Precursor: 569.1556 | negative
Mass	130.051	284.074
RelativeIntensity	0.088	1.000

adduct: [2M-H]-
formula: C13H13F2NO4
fragments: 284.074 C13H12F2NO4-, 130.051 C5H8NO3-
smiles: C1CN(C(=O)Cc2c(F)cccc2F)CC(C(=O)O)O1
instrument: Bruker timsTOF Pro 2
collision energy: 20 eV
ccs: 236.0
